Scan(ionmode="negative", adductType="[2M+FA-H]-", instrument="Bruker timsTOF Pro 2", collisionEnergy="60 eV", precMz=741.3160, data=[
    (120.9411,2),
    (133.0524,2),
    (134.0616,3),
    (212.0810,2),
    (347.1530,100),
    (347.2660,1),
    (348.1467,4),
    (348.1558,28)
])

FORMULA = C20H20N4O2
PRECURSOR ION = C41H41N8O6-
GROUPS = amide, benzene ring, imidazole
SMILES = CC(=O)Nc1ccc(C(=O)NC(C)c2ccc(-n3ccnc3)cc2)cc1
